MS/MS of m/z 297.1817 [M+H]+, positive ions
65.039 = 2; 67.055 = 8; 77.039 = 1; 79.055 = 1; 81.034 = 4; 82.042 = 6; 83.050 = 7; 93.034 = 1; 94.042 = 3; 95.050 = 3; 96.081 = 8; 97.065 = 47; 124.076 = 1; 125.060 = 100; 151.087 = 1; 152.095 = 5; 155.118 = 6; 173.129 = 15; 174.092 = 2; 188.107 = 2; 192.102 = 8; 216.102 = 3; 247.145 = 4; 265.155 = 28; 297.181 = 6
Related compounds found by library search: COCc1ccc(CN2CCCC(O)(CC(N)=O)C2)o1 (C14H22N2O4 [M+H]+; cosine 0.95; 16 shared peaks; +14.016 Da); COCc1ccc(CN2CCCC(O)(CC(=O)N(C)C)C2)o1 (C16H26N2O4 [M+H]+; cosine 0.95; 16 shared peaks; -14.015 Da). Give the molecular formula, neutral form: C15H24N2O4. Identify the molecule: 2-(3-hydroxy-1-{[5-(methoxymethyl)furan-2-yl]methyl}piperidin-3-yl)-N-methylacetamide. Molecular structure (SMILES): CNC(=O)CC1(O)CCCN(Cc2ccc(COC)o2)C1. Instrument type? Bruker timsTOF Pro 2. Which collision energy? 20/40/60 eV combined. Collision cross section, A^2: 169.9.
